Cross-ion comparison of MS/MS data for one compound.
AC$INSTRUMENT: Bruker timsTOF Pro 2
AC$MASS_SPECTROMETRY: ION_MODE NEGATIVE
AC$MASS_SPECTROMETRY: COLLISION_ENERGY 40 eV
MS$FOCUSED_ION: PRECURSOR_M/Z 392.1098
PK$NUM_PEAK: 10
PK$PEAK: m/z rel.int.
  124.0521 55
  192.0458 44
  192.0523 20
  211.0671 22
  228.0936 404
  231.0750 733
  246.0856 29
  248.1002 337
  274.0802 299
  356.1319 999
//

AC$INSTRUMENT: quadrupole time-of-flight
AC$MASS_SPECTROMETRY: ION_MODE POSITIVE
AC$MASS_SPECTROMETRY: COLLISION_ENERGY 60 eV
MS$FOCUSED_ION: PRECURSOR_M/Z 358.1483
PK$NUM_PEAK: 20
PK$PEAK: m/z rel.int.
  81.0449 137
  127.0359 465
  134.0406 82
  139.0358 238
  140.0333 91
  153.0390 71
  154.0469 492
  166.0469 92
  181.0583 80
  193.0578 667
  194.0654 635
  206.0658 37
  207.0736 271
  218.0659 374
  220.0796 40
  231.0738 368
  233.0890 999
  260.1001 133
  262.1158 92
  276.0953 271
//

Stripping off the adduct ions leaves 357.1404 from 392.1098 as [M+Cl]-; 357.1410 from 358.1483 as [M+H]+.
1. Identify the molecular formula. C18H17F2N5O
2. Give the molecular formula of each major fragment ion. from the [M+H]+ precursor, 233.0890 C13H11F2N2+; 231.0738 C13H9F2N2+; 218.0659 C12H8F2N2+; 194.0654 C10H8F2N2+; 193.0578 C10H7F2N2+
3. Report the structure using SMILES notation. O=C(Cn1cccn1)NC1CCc2nc(-c3ccc(F)cc3F)cn2C1
